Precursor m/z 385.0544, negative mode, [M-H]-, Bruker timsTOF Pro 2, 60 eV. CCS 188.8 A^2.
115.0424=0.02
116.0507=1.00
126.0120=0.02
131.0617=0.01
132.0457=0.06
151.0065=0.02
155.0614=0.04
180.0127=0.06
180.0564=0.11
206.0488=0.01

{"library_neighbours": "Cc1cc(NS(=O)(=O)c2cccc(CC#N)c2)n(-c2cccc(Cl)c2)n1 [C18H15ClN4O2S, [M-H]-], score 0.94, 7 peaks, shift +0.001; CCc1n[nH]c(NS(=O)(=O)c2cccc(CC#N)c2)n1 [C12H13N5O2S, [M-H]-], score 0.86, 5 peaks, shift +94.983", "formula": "C18H15ClN4O2S", "fragments": "180.0127 C8H6NO2S-, 155.0614 C10H7N2-, 116.0507 C8H6N-", "rdbe": "13", "smiles": "Cc1cc(NS(=O)(=O)c2cccc(CC#N)c2)n(-c2ccc(Cl)cc2)n1"}
